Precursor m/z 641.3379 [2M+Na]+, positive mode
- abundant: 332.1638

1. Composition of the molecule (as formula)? C17H24FNO3
2. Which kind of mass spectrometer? Bruker timsTOF Pro 2
3. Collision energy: 20/40/60 eV combined
4. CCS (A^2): 270.9
